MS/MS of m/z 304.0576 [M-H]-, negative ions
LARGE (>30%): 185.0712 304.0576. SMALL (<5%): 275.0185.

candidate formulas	C13H17ClFNO2S (-1.2 ppm), C14H15N3OS2 (-2.5 ppm), C14H9F6N (+3.1 ppm), C9H18F2NO4PS (-4.4 ppm); 30 CHNOPSFCl formulas within 5 ppm
formula	C14H15N3OS2
precursor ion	C14H14N3OS2-
smiles	CCSc1nnc(NC(=O)C2CC2c2ccccc2)s1
instrument	Orbitrap ID-X
collision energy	NCE 20%
